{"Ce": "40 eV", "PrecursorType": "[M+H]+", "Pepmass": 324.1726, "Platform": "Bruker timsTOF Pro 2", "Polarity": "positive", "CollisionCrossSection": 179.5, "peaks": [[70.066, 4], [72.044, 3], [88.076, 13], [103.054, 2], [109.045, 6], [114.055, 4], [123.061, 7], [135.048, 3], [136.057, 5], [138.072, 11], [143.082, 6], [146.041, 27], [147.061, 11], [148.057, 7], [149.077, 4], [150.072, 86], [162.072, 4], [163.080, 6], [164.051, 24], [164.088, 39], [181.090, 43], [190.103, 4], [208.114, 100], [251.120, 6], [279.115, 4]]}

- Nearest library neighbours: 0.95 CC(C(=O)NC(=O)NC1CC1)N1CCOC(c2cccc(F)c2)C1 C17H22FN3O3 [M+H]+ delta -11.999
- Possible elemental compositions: C11H26ClN7S (-1.8 ppm), C16H22FN3O3 (+2.5 ppm), C14H24F3N3S (+3.2 ppm); 29 CHNOPSFCl formulas within 10 ppm
- Predicted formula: C16H22FN3O3
- Calculated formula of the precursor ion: C16H23FN3O3+
- Which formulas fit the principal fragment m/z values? 208.114 C12H15FNO+, 181.090 C10H12FNO+, 150.072 C9H9FN+
- Which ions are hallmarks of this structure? 109.045 = fluorobenzyl
- Which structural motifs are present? amide; imide; tertiary amine; urea; benzene ring; morpholine; aryl fluoride
- Elucidated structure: CCNC(=O)NC(=O)C(C)N1CCOC(c2cccc(F)c2)C1
